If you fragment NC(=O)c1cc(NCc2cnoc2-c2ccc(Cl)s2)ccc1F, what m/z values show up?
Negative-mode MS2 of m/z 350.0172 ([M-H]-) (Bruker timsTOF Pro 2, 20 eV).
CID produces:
Intense: 153.047 [C7H6FN2O-] 350.018 [C15H10ClFN3O2S-]
Moderate: 159.986 [C8H2NOS-] 167.968 [C7H3ClNS-] 183.963 [C7H3ClNOS-] 195.963 [C8H3ClNOS-] 232.053 [C11H7FN3O2-]
Faint: 205.042 296.992
